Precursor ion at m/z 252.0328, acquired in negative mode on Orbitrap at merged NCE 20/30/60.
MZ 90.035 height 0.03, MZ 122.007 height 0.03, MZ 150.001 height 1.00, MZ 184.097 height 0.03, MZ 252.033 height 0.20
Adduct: [M-H]-
Neutral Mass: 253.0409
Formula: C11H11NO4S
Fragments: 150.001 C7H4NOS-
Smiles: CC(O)(Cn1ccc2sccc2c1=O)C(=O)O
